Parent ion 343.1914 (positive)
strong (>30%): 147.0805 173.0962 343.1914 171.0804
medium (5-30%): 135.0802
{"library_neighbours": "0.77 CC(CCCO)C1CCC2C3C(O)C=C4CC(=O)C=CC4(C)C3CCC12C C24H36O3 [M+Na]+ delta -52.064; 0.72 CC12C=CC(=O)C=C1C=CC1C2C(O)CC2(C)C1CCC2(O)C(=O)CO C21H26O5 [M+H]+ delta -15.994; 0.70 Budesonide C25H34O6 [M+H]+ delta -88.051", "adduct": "[M+H-H2O]+", "neutral_mass": "360.1937", "formula": "C21H28O5", "name": "prednisolone", "smiles": "CC12C=CC(=O)C=C1CCC1C2C(O)CC2(C)C1CCC2(O)C(=O)CO", "instrument": "Orbitrap ID-X", "collision_energy": "NCE 20"}
